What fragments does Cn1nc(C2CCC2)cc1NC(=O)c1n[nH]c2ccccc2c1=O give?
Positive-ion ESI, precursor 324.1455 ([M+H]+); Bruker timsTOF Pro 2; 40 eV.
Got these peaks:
strong (>30%): 145.0399 124.0873 173.0349 150.0666
medium (5-30%): 296.1146 152.1184 278.1042 147.0556 178.0978 159.0554 125.0714 117.0452
